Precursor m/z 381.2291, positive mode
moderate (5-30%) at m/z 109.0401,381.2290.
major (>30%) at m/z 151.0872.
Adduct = [M+H]+
Candidate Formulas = C22H28N4O2 (+1.6 ppm), C22H36OS2 (+2.8 ppm), C15H33N4O5P (+7.8 ppm); 43 CHNOPSFCl formulas within 10 ppm
Formula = C22H28N4O2
Fragments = 151.0872 C8H11N2O+; 109.0401 C5H5N2O+
Groups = amide, methoxy, benzene ring, indole, piperidine, pyrazole
Smiles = COc1ccc2[nH]cc(C3CCN(C(=O)c4cnn(C(C)C)c4C)CC3)c2c1
Instrument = Bruker timsTOF Pro 2
Collision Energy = 20 eV
Ccs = 202.8
